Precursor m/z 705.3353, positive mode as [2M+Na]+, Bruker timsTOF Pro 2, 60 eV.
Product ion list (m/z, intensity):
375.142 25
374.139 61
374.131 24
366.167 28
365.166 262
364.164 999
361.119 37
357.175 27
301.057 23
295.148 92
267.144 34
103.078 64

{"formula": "C19H23N3O3", "rdbe": "10", "groups": "amide, benzene ring, piperidine", "smiles": "CCC(C(=O)N1CCC(NC(=O)c2ccon2)CC1)c1ccccc1"}
